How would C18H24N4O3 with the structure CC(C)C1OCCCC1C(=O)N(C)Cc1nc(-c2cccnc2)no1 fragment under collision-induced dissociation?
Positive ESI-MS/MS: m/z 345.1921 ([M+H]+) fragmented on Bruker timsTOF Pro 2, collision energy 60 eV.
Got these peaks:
mass | 67.055 | 78.034 | 79.055 | 81.070 | 105.045 | 109.102 | 146.035 | 148.051
intensity | 21 | 39 | 15 | 24 | 100 | 19 | 26 | 20
annotation | C5H7+ | C5H4N+ | C6H7+ | C6H9+ | - | C8H13+ | C7H4N3O+ | C7H6N3O+
